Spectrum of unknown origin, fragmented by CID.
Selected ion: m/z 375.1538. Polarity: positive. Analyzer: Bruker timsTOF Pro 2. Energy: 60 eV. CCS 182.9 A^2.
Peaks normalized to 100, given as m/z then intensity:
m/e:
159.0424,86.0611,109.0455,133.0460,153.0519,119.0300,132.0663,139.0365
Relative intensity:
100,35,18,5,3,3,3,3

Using [M+H]+, the arithmetic 375.1538 - 1.0073 gives 374.1465 Da for M.
Of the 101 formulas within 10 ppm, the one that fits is C17H21F3N2O4 (+3.2 ppm, RDBE 7).
Working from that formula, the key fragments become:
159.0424 C8H6F3+, loss of C9H16N2O4
86.0611 C4H8NO+, loss of C13H14F3NO3
Fragment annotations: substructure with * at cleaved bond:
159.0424 *C(*)c1ccc(C(F)(F)F)cc1
86.0611 *C1CN(*)CCO1
Conclusion: 4-({2-methyl-1-[4-(trifluoromethyl)phenyl]propyl}carbamoyl)morpholine-2-carboxylic acid, C17H21F3N2O4, C1(C(=O)O)CN(C(=O)NC(c2ccc(C(F)(F)F)cc2)C(C)C)CCO1.
